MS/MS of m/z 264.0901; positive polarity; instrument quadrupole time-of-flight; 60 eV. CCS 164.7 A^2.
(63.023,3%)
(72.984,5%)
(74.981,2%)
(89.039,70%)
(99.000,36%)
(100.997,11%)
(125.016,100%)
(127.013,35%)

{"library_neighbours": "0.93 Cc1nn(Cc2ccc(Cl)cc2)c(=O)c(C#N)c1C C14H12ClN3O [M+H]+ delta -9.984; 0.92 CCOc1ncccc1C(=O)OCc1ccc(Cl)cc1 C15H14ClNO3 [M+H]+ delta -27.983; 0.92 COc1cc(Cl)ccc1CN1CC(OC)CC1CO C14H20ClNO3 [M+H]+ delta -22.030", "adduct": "[M+H]+", "formula": "C13H14ClN3O", "precursor_ion": "C13H15ClN3O+", "smiles": "CCC(=O)Nc1cnn(Cc2ccc(Cl)cc2)c1"}
